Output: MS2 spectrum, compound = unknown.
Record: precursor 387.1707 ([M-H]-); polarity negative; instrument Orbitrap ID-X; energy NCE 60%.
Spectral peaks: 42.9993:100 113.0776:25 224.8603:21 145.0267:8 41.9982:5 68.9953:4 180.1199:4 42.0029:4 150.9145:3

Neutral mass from [M-H]-: 387.1707 + 1.0073 = 388.1780 Da.
The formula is C17H24BF3N2O4 (-0.4 ppm, RDBE 6).
Interpreting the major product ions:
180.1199 C9H15BNO2-, loss of C8H8F3NO2
113.0776 C5H10BO2-, loss of C12H13F3N2O2
68.9953 CF3-, loss of C16H23BN2O4
41.9982 CNO-, loss of C16H23BF3NO3; cyanate
Fragment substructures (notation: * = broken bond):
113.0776 *C(CC(C)C)B(O)O
68.9953 *C(F)(F)F
Result: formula C17H24BF3N2O4, SMILES CC(C)CC(NC(=O)C(C)(C)NC(=O)c1ccccc1C(F)(F)F)B(O)O
